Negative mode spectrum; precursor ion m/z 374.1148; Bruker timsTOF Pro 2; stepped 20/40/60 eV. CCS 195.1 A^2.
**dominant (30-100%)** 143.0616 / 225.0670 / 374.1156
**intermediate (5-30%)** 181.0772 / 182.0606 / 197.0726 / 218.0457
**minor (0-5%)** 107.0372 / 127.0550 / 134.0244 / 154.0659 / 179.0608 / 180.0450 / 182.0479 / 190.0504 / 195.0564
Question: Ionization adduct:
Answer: [M-H]-
Question: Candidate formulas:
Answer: C21H17N3O4 (+0.5 ppm), C12H26ClN3O6S (-2.7 ppm), C22H18FN3S (+4.1 ppm), C13H28Cl2N3O3P (-6.6 ppm), C24H19ClFN (+8.2 ppm); 105 CHNOPSFCl formulas within 10 ppm
Question: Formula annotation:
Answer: C21H17N3O4
Question: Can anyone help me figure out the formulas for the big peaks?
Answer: 225.0670 C13H9N2O2-, 218.0457 C11H8NO4-, 197.0726 C12H9N2O-, 182.0606 C12H8NO-, 181.0772 C12H9N2-, 179.0608 C12H7N2-, 143.0616 C9H7N2-
Question: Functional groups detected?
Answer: amide; lactam; benzene ring; pyridine
Question: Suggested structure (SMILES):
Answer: O=C(Nc1cccc2cnccc12)C1CC(=O)N(c2ccc3c(c2)OCO3)C1
